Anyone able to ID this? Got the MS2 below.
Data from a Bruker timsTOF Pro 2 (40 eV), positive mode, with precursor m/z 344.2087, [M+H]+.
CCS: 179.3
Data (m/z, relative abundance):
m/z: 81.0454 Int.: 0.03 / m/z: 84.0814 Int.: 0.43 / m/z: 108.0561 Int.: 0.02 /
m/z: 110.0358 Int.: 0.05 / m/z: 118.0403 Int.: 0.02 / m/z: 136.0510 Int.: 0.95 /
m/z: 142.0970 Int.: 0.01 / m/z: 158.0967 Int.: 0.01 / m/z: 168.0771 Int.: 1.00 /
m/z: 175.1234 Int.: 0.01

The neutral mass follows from [M+H]+ as 344.2087 - 1.0073 = 343.2014 Da.
Taking C18H25N5O2 from the 29 candidates at 10 ppm (+1.7 ppm error, RDBE 9).
Assign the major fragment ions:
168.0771 C7H10N3O2+, loss of C11H16N2
136.0510 C6H6N3O+, loss of C12H20N2O
110.0358 C4H4N3O+, loss of C14H22N2O
84.0814 C5H10N+, loss of C13H16N4O2; tetrahydropyridinium (piperidine type)
81.0454 C4H5N2+, loss of C14H21N3O2
Result: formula C18H25N5O2, SMILES COCCn1ccc(NC(=O)N2CCCC(Nc3ccccc3)C2)n1
